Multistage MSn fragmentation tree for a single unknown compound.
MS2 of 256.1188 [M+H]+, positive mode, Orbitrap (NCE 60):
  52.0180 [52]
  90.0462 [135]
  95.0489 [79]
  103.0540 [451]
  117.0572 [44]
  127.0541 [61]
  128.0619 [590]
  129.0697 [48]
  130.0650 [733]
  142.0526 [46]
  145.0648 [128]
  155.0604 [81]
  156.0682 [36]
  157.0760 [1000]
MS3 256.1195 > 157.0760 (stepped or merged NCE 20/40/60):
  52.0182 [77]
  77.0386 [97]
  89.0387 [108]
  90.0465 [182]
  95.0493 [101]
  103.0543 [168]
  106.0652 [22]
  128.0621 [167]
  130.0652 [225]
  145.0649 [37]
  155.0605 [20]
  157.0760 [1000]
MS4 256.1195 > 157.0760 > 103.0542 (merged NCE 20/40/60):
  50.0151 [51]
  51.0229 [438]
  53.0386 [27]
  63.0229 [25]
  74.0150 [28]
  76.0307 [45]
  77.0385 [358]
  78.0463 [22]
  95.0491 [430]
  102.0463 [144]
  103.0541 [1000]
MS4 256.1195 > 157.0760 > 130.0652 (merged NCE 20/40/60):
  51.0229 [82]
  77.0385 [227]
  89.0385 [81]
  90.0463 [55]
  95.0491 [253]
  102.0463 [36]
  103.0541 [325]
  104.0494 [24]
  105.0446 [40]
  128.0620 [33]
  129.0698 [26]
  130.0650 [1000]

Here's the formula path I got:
C13H14N5O+ -(C3H5N3O)-> C10H9N2+ -(C2H2N2)-> C8H7+
C13H14N5O+ -(C3H5N3O)-> C10H9N2+ -(CHN)-> C9H8N+
Elemental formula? C13H13N5O. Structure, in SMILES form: OCc1cn(Cc2ccc(-n3cccn3)cc2)nn1.
